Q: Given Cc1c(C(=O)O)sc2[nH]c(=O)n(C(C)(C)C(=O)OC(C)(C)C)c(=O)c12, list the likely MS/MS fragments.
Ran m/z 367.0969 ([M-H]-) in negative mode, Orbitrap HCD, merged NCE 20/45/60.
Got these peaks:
strong (>30%): 181.007 202.134 224.997 367.097
medium (5-30%): 41.998 65.998 136.009 138.001 223.054 237.070 267.044 281.059
